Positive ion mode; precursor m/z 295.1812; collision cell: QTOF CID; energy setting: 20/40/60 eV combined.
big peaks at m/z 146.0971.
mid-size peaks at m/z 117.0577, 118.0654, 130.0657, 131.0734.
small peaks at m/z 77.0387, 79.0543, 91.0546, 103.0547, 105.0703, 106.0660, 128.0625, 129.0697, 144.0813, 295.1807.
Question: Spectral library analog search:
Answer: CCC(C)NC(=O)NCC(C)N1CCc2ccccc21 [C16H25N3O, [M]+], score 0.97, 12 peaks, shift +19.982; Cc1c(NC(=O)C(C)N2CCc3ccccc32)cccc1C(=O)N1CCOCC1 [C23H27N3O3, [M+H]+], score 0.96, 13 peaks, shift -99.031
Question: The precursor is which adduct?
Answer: [M+H]+
Question: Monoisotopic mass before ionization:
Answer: 294.1732
Question: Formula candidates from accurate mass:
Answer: C11H24ClFN6 (+1.4 ppm), C19H22N2O (+2.4 ppm), C17H27O2P (-3.2 ppm), C9H20F2N8O (+3.8 ppm), C13H27ClN2O3 (+9.9 ppm); 15 CHNOPSFCl formulas within 10 ppm
Question: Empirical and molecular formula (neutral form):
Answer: C19H22N2O
Question: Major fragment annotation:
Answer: 146.0971 C10H12N+; 131.0734 C9H9N+; 130.0657 C9H8N+; 118.0654 C8H8N+; 117.0577 C8H7N+
Question: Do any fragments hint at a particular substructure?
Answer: 77.0387 = phenyl
Question: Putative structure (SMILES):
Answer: CCc1ccc(NC(=O)C2CC(C)Nc3ccccc32)cc1
Question: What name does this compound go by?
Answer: N-(4-ethylphenyl)-2-methyl-1,2,3,4-tetrahydroquinoline-4-carboxamide
